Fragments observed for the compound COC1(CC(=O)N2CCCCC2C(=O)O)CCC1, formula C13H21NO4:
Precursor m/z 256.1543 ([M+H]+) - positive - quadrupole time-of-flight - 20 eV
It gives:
```text
m/z:256.1558 intensity:77 annotation:C13H22NO4+
m/z:224.1285 intensity:1000 annotation:C12H18NO3+
m/z:182.1189 intensity:29 annotation:C10H16NO2+
m/z:178.1228 intensity:133 annotation:C11H16NO+
m/z:130.0867 intensity:586 annotation:C6H12NO2+
m/z:128.0709 intensity:341 annotation:C6H10NO2+
m/z:95.0496 intensity:35 annotation:C6H7O+
m/z:85.0647 intensity:43 annotation:C5H9O+
m/z:84.0807 intensity:77 annotation:C5H10N+
```
CCS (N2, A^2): 155.4
